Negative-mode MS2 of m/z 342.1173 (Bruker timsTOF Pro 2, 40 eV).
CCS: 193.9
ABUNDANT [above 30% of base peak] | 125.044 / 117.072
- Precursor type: [M-H]-
- Which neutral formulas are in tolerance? C19H21NO3S (+1.1 ppm), C9H22FN7O2S2 (-4.3 ppm), C10H18N9O3P (-7.1 ppm); 63 CHNOPSFCl formulas within 10 ppm
- Chemical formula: C19H21NO3S
- Interpreted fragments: 125.044 C7H9S-; 117.072 C9H9-
- Structural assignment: CCc1sc(C(=O)N2CC(C(=O)O)C(c3ccccc3)C2)cc1C
